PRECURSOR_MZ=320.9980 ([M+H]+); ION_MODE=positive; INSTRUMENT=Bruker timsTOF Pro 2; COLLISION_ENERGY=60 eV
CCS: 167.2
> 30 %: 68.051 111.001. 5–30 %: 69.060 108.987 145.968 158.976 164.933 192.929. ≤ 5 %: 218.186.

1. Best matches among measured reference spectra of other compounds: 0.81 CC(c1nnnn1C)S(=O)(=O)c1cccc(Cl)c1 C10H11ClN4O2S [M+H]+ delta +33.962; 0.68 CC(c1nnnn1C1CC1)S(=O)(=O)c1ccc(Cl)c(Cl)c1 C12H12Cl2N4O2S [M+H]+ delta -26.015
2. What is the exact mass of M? 319.9902
3. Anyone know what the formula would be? C10H10Cl2N4O2S
4. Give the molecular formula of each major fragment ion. 192.929 C6H3Cl2OS+, 164.933 C5H3Cl2S+, 145.968 C6H4Cl2+
5. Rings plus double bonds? 7
6. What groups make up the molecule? sulfone, benzene ring, aryl chloride
7. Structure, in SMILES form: CC(c1nnnn1C)S(=O)(=O)c1ccc(Cl)c(Cl)c1
